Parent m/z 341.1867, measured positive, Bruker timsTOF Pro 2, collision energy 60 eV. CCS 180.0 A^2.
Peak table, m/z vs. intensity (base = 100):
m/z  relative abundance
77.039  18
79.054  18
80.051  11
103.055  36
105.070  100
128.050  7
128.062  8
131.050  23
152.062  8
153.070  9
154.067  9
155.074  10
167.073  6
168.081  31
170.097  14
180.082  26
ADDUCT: [M+H]+
NEUTRAL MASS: 340.1787
PRECURSOR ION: C20H25N2O3+
FRAGMENTS: 180.082 C13H10N+, 170.097 C12H12N+, 168.081 C12H10N+, 105.070 C8H9+, 103.055 C8H7+, 80.051 C5H6N+, 79.054 C6H7+, 77.039 C6H5+
DIAGNOSTIC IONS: 77.039 = phenyl
FORMULA: C20H24N2O3
RDBE: 10
GROUPS: ester, amide, methoxy, benzene ring, piperidine
SMILES: COC(=O)C1CCN(C(=O)c2cccn2CCc2ccccc2)CC1
